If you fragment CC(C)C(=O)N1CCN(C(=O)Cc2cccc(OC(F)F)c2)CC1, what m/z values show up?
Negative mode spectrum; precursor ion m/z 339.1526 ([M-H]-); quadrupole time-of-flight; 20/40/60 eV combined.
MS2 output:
mz=112.0761 int=4 C6H10NO-
mz=157.0447 int=10
mz=157.0472 int=14 C8H7F2O-
mz=183.0265 int=100 C9H5F2O2-
mz=339.1516 int=28 C17H21F2N2O3-
